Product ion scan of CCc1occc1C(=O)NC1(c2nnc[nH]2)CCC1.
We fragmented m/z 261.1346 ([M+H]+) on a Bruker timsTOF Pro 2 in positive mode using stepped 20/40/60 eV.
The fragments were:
[78.0342,2.5] "C5H4N+";
[80.0260,4.8] "C3H2N3+";
[95.0497,2.7] "C6H7O+";
[107.0482,2.8] "C7H7O+";
[108.0210,9.8] "C4H2N3O+";
[122.0717,40.1] "C6H8N3+";
[123.0445,100.0] "C7H7O2+";
[140.0712,3.4] "C7H10NO2+";
[261.1354,6.2] "C13H17N4O2+"
Ion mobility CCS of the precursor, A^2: 160.6
